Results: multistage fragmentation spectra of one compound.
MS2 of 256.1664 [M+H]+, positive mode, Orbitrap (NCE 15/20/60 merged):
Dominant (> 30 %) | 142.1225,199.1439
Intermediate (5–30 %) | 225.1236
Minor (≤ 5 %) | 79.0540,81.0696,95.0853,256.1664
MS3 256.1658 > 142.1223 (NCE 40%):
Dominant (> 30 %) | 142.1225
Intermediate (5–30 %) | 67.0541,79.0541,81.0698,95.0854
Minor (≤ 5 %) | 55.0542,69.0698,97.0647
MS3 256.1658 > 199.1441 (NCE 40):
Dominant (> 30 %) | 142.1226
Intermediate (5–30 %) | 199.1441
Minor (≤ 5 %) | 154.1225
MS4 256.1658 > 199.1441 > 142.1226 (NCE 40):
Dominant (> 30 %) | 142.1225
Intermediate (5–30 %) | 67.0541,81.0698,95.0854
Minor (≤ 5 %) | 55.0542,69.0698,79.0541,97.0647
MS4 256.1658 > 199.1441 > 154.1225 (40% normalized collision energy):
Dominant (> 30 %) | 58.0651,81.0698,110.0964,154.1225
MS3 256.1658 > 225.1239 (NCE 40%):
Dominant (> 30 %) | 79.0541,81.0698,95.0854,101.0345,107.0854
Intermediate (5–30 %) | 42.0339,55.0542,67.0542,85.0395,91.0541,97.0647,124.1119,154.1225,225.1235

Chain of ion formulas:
C12H22N3O3+ -(C4H6N2O2)-> C8H16NO+
C12H22N3O3+ -(C2H3NO)-> C10H19N2O2+ -(C2H3NO)-> C8H16NO+
C12H22N3O3+ -(C2H3NO)-> C10H19N2O2+ -(CH3NO)-> C9H16NO+
C12H22N3O3+ -(CH5N)-> C11H17N2O3+
Which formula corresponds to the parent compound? C12H21N3O3. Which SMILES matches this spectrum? CNC(=O)NCC(=O)N1CCC2(CCOCC2)C1.
